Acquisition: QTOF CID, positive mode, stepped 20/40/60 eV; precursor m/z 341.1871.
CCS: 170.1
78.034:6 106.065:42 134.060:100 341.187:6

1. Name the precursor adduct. [M+H]+
2. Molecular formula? C20H24N2O3
3. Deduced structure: COc1cc2c(cc1OC)CCN(C(=O)CCc1ccccn1)CC2
